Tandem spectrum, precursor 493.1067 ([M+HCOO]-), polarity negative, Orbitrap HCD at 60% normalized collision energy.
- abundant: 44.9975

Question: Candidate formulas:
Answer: C19H21ClN6O3S (+0.1 ppm), C11H20Cl2F2N10O3 (+4.5 ppm), C9H22Cl2F4N10S (+4.9 ppm); 167 CHNOPSFCl formulas within 5 ppm
Question: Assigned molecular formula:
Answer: C19H21ClN6O3S
Question: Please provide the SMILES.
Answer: COc1ccc(Cl)cc1S(=O)(=O)N1CC2CN(c3ncnc4c3ncn4C)CC2C1
